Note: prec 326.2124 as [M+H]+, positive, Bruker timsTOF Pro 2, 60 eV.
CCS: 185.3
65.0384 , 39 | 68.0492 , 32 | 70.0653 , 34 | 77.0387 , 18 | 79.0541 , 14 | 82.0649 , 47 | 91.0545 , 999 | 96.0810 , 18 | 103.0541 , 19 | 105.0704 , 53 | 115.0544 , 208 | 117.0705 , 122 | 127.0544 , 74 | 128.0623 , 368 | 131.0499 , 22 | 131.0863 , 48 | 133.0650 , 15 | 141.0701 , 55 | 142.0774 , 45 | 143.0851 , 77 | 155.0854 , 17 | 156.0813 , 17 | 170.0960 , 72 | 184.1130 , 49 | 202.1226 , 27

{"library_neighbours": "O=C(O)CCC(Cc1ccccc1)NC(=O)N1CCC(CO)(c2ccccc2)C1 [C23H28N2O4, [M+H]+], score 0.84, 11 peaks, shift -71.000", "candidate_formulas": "C11H28FN7OS (-2.7 ppm), C21H27NO2 (+2.9 ppm), C14H24FN7O (+7.6 ppm); 21 CHNOPSFCl formulas within 10 ppm", "formula": "C21H27NO2", "smiles": "OCc1ccccc1C1CCN(CC(O)Cc2ccccc2)CC1"}
